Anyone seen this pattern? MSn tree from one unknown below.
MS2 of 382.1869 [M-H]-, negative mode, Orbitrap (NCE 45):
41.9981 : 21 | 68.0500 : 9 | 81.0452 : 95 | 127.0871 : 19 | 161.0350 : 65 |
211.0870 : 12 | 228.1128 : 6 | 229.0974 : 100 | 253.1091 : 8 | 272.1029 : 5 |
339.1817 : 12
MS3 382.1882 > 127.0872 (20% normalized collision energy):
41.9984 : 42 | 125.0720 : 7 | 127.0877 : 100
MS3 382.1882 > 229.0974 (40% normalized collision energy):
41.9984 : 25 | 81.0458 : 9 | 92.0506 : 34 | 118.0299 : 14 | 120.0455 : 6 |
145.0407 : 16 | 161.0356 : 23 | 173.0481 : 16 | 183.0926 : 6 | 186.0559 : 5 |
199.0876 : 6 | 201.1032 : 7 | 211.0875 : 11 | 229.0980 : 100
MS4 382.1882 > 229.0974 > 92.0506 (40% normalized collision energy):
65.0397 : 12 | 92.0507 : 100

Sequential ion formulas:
C20H24N5O3- -(C14H13N3O2)-> C6H11N2O-
C20H24N5O3- -(C7H11N3O)-> C13H13N2O2- -(C7H7NO2)-> C6H6N-
FORMULA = C20H25N5O3
SMILES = CCn1nc(C)cc1C(=O)Nc1ccccc1C(=O)N1CCC(C(N)=O)CC1
